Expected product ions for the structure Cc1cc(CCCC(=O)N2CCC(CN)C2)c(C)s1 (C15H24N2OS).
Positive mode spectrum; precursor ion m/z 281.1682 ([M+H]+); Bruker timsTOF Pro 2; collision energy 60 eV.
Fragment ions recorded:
77.039 75
79.054 67
84.081 236 C5H10N+
91.055 343
97.011 298 C5H5S+
105.070 112
110.019 85 C6H6S+
111.027 420 C6H7S+
123.027 120 C7H7S+
124.034 103 C7H8S+
125.043 999 C7H9S+
137.043 54 C8H9S+
138.050 67 C8H10S+
139.058 180 C8H11S+
147.027 140 C9H7S+
148.034 132 C9H8S+
